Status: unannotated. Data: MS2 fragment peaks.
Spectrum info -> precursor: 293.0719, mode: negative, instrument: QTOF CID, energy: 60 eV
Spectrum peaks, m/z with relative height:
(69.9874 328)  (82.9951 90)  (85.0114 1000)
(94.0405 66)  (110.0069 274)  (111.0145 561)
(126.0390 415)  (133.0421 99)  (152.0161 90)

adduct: [M-H]-
neutral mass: 294.0787
precursor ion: C12H13N4O3S-
fragments: 126.0390 C6H8NS-; 111.0145 C5H5NS-; 110.0069 C5H4NS-
formula: C12H14N4O3S
rdbe: 8
groups: carboxylic acid, amide, pyrazole, thiazole
smiles: Cc1nc(CC(=O)Nc2ccn(CC(=O)O)n2)c(C)s1
